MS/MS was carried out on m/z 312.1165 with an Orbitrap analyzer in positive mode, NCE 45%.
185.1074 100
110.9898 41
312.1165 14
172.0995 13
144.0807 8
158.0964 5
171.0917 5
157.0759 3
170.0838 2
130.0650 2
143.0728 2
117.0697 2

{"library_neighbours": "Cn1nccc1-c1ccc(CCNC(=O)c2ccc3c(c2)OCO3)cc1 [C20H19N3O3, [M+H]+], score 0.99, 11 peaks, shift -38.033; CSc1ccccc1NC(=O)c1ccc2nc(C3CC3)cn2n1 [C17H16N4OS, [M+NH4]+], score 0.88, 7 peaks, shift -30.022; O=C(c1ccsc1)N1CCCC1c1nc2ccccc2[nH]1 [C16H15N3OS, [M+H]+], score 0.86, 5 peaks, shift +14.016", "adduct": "[M+H]+", "formula": "C17H17N3OS", "fragments": "185.1074 C12H13N2+, 172.0995 C11H12N2+, 171.0917 C11H11N2+, 110.9898 C5H3OS+", "groups": "amide, benzene ring, thiophene, pyrazole", "smiles": "Cn1nccc1-c1ccc(CCNC(=O)c2ccsc2)cc1"}
